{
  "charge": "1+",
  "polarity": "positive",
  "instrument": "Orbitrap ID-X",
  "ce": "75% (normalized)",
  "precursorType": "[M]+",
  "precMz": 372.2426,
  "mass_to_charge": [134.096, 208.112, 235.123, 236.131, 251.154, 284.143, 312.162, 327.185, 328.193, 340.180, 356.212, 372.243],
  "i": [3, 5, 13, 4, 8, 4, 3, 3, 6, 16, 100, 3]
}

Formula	C25H30N3+
Precursor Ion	C25H30N3+
Smiles	CN(C)c1ccc(C(=C2C=CC(=[N+](C)C)C=C2)c2ccc(N(C)C)cc2)cc1
Name	Gentian violet cation
